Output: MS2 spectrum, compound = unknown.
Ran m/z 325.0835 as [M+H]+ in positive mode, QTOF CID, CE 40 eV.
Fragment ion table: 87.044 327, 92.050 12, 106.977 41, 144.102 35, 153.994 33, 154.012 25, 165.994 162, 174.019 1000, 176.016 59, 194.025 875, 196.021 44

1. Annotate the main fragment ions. 144.102 C7H14NO2+; 87.044 C4H7O2+
2. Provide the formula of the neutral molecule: C12H15F3N2O3S
3. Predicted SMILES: C1OCCOC1C(=O)NC(CC)c1nc(C(F)(F)F)cs1
